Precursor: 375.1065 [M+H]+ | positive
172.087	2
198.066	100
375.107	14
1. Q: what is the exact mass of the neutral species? 374.0991
2. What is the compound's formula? C18H13F3N4O2
3. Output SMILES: O=C(Nc1ccc(OC(F)F)cc1F)c1cccc(Nc2ncccn2)c1
4. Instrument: Orbitrap ID-X
5. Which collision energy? NCE 20%
